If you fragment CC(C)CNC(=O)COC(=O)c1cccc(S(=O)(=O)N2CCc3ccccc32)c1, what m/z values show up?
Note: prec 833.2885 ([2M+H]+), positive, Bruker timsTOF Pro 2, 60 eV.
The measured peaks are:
Mass       abundance
=====================
105.0337   5
118.0657   15
119.0732   100
134.0601   2
168.9959   18
194.0974   3
222.0920   21
238.0874   3
286.0538   47
